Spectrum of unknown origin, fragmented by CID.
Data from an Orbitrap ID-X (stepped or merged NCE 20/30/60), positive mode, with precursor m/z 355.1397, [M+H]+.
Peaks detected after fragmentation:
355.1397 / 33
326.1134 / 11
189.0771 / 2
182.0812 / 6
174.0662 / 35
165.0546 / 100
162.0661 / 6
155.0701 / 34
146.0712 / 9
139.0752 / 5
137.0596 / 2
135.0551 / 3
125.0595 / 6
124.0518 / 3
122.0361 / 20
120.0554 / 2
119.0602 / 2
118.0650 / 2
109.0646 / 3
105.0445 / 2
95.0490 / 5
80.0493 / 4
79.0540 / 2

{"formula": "C18H18N4O4", "smiles": "COc1cc(OC)cc(C(=O)N2CCc3nc4cc[nH]n4c(=O)c3C2)c1"}
